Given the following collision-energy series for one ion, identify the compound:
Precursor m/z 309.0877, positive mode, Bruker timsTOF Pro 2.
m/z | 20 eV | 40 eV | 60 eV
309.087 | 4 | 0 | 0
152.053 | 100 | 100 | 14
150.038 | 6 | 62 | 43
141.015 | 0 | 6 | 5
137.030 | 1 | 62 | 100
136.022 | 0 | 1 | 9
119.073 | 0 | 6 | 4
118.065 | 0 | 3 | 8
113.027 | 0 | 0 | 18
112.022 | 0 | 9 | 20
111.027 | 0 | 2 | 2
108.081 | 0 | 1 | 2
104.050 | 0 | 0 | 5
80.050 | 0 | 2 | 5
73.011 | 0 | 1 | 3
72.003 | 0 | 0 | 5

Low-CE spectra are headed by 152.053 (C8H10NS+); high-CE spectra are headed by 137.030 (C7H7NS+).
Ion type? [M+H]+. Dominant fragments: 152.053 C8H10NS+; 150.038 C8H8NS+; 137.030 C7H7NS+; 112.022 C5H6NS+. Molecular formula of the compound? C15H14F2N2OS. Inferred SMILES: Cc1csc(C(NC(=O)c2cccc(F)c2F)C2CC2)n1.
